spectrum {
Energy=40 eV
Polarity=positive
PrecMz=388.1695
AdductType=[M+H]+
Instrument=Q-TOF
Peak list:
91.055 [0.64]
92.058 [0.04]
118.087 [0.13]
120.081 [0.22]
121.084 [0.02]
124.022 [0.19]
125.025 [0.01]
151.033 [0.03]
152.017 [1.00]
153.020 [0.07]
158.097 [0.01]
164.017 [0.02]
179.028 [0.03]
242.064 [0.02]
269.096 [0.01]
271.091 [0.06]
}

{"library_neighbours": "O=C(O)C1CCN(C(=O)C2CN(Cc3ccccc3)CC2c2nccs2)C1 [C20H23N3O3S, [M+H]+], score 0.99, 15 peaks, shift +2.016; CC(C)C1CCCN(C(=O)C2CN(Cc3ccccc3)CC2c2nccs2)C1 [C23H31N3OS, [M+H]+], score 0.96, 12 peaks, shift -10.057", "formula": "C20H25N3O3S", "precursor_ion": "C20H26N3O3S+", "smiles": "COCC1(O)CN(C(=O)C2CN(Cc3ccccc3)CC2c2nccs2)C1"}
